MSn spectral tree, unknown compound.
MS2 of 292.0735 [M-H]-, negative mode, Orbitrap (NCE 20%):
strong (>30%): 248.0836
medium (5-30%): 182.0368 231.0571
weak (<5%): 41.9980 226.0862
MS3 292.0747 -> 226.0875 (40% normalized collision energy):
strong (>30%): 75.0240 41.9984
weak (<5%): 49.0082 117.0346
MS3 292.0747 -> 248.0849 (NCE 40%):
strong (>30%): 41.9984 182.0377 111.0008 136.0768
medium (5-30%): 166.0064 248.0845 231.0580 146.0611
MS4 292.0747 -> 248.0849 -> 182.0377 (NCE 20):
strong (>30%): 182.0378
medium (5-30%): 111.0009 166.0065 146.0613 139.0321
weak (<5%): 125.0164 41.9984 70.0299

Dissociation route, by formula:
C15H15ClNO3- -(CH3ClO)-> C14H12NO2-
C15H15ClNO3- -(CO2)-> C14H15ClNO- -(C5H6)-> C9H9ClNO-
- Formula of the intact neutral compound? C15H16ClNO3
- Give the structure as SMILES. O=C(CC1C=CCC1)NC(C(=O)O)c1ccc(Cl)cc1
